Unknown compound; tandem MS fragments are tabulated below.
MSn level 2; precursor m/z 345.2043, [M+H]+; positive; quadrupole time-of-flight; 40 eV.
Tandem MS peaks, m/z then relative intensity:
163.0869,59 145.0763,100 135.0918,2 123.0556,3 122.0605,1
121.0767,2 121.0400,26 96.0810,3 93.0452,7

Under [M+H]+, neutral M equals 345.2043 - 1.0073 = 344.1970 Da.
Accurate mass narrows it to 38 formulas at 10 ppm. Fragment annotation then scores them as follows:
C17H24N6O2 +2.8 ppm, 100%
C12H22F2N10 -7.8 ppm, 100%
C19H33ClOS +8.6 ppm, 98%
C18H33O2PS +9.1 ppm, 98%
C15H23F3N6 +9.9 ppm, 100%
C12H22F2N10 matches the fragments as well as C17H24N6O2; still, the formula is C17H24N6O2 (+2.8 ppm, RDBE 9).
Observed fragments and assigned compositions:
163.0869 C9H11N2O+, loss of C8H14N4O
145.0763 C9H9N2+, loss of C8H16N4O2
121.0400 C6H5N2O+, loss of C11H20N4O
96.0810 C6H10N+, loss of C11H15N5O2
93.0452 C5H5N2+, loss of C12H20N4O2
The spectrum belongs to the C17H24N6O2 compound CC(C)Nc1ncccc1C(=O)N1CCCC(O)(Cn2ccnn2)C1.
The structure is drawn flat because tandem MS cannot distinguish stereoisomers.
